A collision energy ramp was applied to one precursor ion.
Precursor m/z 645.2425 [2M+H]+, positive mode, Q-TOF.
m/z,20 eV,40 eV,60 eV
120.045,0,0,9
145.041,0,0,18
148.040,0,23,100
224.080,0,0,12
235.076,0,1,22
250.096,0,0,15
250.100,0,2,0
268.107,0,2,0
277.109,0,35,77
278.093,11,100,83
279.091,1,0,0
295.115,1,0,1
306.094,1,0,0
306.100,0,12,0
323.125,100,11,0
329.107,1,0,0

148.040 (C8H6NO2+) becomes the base peak at high energy, while 323.125 (C16H15N6O2+) holds that role at low energy.
- Which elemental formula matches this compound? C16H14N6O2
- Can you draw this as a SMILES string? Cc1ccc(NC(=O)c2cccc(C(N)=O)c2)cc1-n1cnnn1
- Which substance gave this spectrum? N1-[4-methyl-3-(1H-1,2,3,4-tetrazol-1-yl)phenyl]benzene-1,3-dicarboxamide
